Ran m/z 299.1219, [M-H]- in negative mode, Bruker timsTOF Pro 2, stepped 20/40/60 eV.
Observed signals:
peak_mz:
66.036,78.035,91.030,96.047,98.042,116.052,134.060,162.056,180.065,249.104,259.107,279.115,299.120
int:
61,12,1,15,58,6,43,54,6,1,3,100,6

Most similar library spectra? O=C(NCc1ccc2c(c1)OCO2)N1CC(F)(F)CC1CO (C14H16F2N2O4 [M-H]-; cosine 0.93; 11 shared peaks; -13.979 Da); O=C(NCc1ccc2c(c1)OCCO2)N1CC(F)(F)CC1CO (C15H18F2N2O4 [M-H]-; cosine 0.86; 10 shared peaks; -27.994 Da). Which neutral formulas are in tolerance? C14H18F2N2O3 (+2.1 ppm), C10H25N2O4PS (+6.4 ppm), C14H18F6 (-7.0 ppm), C9H21FN4O4S (+8.1 ppm), C11H22F2N2O3S (-9.1 ppm); 37 CHNOPSFCl formulas within 10 ppm. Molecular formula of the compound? C14H18F2N2O3. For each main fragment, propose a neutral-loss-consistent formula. 279.115 C14H16FN2O3-, 162.056 C9H8NO2-, 134.060 C8H8NO-, 116.052 C5H7FNO-. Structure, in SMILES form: COc1cccc(CNC(=O)N2CC(F)(F)CC2CO)c1.
